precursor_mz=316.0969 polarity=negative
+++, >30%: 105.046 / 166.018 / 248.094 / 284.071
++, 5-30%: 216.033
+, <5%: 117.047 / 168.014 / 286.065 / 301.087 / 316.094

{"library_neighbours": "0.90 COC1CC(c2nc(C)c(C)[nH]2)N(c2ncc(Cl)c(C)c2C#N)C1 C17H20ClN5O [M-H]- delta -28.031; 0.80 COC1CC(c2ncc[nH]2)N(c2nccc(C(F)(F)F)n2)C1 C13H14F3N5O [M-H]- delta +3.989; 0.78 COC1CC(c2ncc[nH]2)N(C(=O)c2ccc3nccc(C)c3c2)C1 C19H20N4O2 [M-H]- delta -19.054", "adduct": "[M-H]-", "formula": "C15H16ClN5O", "groups": "methoxy, nitrile, pyridine, pyrrolidine, imidazole, aryl chloride", "smiles": "COC1CC(c2ncc[nH]2)N(c2ncc(Cl)c(C)c2C#N)C1", "name": "5-chloro-2-[(4R)-2-(1H-imidazol-2-yl)-4-methoxypyrrolidin-1-yl]-4-methylpyridine-3-carbonitrile", "instrument": "Bruker timsTOF Pro 2", "collision_energy": "20 eV", "ccs": "172.9"}
